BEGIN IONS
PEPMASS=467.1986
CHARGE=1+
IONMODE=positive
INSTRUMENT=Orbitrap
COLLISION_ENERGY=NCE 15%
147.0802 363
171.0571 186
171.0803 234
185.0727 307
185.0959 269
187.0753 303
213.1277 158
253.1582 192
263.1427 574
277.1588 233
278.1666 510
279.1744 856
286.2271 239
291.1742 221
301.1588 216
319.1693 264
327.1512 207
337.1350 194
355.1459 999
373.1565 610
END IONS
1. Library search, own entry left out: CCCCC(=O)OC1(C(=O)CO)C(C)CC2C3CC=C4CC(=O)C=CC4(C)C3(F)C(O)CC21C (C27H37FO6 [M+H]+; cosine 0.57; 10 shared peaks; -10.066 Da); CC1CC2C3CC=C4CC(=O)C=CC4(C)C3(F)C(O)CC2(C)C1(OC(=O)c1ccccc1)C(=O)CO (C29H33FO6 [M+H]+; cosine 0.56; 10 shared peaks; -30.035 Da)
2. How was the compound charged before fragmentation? [M+H]+
3. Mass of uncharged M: 466.1922
4. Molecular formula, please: C25H32ClFO5
5. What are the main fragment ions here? 373.1565 C22H26ClO3+, 355.1459 C22H24ClO2+, 327.1512 C21H24ClO+, 187.0753 C12H11O2+, 185.0959 C13H13O+, 185.0727 C10H14ClO+, 171.0803 C12H11O+, 147.0802 C10H11O+
6. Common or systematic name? Clobetasol propionate
7. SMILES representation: CCC(=O)OC1(C(=O)CCl)C(C)CC2C3CCC4=CC(=O)C=CC4(C)C3(F)C(O)CC21C
